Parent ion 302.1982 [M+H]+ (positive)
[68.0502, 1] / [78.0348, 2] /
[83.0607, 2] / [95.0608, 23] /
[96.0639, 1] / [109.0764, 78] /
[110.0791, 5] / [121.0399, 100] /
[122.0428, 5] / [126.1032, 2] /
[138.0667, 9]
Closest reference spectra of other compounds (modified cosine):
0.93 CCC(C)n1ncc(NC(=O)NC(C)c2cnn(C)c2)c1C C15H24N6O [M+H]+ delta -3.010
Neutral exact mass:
301.1903
Top-ranked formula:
C16H23N5O
Composition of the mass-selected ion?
C16H24N5O+
Assigned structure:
Cc1nn(C(C)(C)C)cc1C(C)NC(=O)Nc1cccnc1
MS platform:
Bruker timsTOF Pro 2
CE:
40 eV
CCS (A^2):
177.7
